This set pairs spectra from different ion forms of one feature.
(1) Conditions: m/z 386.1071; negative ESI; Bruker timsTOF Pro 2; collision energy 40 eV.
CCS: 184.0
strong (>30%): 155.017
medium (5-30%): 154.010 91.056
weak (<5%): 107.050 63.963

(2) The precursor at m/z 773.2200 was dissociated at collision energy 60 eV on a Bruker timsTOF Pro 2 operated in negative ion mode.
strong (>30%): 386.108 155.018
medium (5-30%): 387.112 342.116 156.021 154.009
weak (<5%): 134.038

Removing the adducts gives 387.1144 from 386.1071 as [M-H]-; 387.1136 from 773.2200 as [2M-H]-.
FORMULA	C20H21NO5S
FRAGMENTS	from the [M-H]- precursor, 155.017 C7H7O2S-, 154.010 C7H6O2S-, 91.056 C7H7-, 63.963 O2S-
NAME	1-{4-[(4-methylbenzenesulfonyl)methyl]benzoyl}pyrrolidine-2-carboxylic acid
SMILES	Cc1ccc(S(=O)(=O)Cc2ccc(C(=O)N3CCCC3C(=O)O)cc2)cc1
